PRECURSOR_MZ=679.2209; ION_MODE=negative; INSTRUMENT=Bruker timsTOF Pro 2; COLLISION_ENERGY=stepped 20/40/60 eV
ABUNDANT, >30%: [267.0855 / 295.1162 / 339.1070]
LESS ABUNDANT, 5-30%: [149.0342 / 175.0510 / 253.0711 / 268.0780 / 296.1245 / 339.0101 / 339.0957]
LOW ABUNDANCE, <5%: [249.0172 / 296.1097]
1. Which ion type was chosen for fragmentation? [2M-H]-
2. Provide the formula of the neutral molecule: C15H15F3N4O2
3. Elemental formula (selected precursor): C30H29F6N8O4-
4. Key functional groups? carboxylic acid, pyrazole, pyrimidine, trifluoromethyl
5. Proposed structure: CC(C)c1nc(C=Cc2cc(C(F)(F)F)nn2C)ncc1C(=O)O
